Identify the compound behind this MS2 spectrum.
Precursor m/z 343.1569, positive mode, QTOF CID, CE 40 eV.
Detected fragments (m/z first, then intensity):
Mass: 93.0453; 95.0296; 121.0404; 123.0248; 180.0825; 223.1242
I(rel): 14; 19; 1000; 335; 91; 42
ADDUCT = [M+H]+
PRECURSOR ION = C18H20FN4O2+
FORMULA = C18H19FN4O2
GROUPS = amide, urea, benzene ring, pyridine, aryl fluoride
SMILES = O=C(Nc1ccncc1)N1CCCN(C(=O)c2ccc(F)cc2)CC1
